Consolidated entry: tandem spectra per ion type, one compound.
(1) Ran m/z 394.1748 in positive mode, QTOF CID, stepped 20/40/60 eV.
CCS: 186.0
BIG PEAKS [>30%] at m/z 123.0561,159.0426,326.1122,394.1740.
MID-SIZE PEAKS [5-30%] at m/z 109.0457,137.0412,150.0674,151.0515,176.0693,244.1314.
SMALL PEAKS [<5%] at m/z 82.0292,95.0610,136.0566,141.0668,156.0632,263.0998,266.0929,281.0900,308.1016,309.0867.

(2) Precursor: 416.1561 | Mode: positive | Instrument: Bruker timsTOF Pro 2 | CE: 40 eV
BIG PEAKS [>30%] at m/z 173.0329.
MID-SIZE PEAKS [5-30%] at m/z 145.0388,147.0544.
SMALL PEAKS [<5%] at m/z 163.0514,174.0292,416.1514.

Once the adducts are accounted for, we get 393.1675 from 394.1748 as [M+H]+; 393.1669 from 416.1561 as [M+Na]+.
Question: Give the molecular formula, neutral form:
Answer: C20H22F3N3O2
Question: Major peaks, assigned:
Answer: from the [M+H]+ precursor, 326.1122 C15H15F3N3O2+; 244.1314 C13H17F3N+; 176.0693 C8H9F3N+; 159.0426 C8H6F3+; 151.0515 C7H7N2O2+
Question: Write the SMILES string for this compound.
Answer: Cc1nc(C(=O)N(Cc2ccccc2C(F)(F)F)C2CCCC2)c(=O)[nH]c1C
